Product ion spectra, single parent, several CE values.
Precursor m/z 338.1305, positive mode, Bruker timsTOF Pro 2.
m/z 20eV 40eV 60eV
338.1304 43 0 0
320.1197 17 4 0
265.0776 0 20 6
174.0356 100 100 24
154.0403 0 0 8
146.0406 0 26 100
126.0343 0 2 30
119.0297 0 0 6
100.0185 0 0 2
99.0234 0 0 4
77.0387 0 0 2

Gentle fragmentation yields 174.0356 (C10H5FNO+) as the main ion, while stronger fragmentation makes 146.0406 (C9H5FN+) the main ion.
State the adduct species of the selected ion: [M+H]+. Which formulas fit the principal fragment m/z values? 320.1197 C19H15FN3O+, 265.0776 C16H10FN2O+, 174.0356 C10H5FNO+, 146.0406 C9H5FN+, 126.0343 C9H4N+. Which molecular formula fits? C19H16FN3O2. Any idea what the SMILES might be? CC(=O)N(C)c1ccc(NC(=O)c2cc(F)cc3cccnc23)cc1. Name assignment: 6-fluoro-N-[4-(N-methylacetamido)phenyl]quinoline-8-carboxamide.
